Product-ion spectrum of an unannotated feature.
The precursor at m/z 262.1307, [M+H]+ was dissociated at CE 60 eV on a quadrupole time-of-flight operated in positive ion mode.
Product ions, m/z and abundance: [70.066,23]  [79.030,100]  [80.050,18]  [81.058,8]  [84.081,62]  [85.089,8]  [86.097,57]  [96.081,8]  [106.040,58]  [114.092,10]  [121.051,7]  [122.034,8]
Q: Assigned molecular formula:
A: C12H15N5O2
Q: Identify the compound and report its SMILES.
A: CC1CN(C)CC(c2nc(-c3ccncn3)no2)O1
